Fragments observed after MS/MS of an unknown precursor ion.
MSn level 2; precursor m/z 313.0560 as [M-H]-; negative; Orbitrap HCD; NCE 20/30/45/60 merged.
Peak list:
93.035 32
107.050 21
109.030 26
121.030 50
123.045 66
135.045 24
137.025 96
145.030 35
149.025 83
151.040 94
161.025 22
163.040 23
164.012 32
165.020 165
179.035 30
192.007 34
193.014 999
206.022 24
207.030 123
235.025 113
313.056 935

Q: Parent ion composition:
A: C13H13O9-
Q: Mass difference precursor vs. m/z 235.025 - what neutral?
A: C2H6O3
Q: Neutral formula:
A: C13H14O9
Q: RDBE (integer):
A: 7
Q: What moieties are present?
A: lactone; phenol; alcohol; benzene ring
Q: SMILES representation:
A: O=C1OC2C(OC(CO)C(O)C2O)c2c1cc(O)c(O)c2O
Q: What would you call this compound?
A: Norbergenin
